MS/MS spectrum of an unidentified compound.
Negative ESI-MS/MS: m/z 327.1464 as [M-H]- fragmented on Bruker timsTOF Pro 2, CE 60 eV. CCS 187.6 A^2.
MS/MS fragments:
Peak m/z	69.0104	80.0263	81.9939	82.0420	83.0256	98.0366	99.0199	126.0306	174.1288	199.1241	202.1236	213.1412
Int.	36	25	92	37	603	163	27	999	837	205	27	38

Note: [M-H]- assumed; M = 327.1464 + 1.0073 = 328.1537 Da.
Tolerance 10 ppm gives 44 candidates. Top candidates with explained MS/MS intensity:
C17H20N4O3 +0.4 ppm, 100%
C14H21FN4O4 -3.1 ppm, 100%
C11H21N8O2P +3.6 ppm, 100%
C15H25N2O4P -4.6 ppm, 100%
Result: C17H20N4O3 (+0.4 ppm, RDBE 10). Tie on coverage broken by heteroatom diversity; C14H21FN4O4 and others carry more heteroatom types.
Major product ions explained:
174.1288 C12H16N-, loss of C5H3N3O3
126.0306 C4H4N3O2-, loss of C13H15NO
98.0366 C3H4N3O-, loss of C14H15NO2
83.0256 C3H3N2O-, loss of C14H16N2O2
82.0420 C3H4N3-, loss of C14H15NO3
The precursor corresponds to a C17H20N4O3 species with structure Nc1c(C(=O)Nc2cccc(C3CCCCC3)c2)[nH]c(=O)[nH]c1=O.
